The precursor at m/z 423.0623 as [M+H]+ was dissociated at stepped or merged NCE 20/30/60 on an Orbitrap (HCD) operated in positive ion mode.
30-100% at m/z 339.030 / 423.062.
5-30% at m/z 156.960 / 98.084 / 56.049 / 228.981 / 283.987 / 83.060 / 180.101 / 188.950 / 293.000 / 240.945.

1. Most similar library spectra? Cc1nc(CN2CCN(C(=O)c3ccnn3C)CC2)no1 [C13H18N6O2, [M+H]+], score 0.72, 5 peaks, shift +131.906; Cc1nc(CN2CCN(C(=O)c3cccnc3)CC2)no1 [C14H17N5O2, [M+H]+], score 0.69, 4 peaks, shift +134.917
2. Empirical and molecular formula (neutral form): C18H16Cl2N4O4
3. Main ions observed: 339.030 C15H13Cl2N2O3+, 283.987 C12H8Cl2NO3+, 240.945 C10H3Cl2O3+, 180.101 C8H12N4O+, 98.084 C5H10N2+, 83.060 C4H7N2+, 56.049 C3H6N+
4. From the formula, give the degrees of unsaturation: 12
5. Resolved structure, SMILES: Cc1nonc1CN1CCN(C(=O)c2cc(=O)c3cc(Cl)cc(Cl)c3o2)CC1
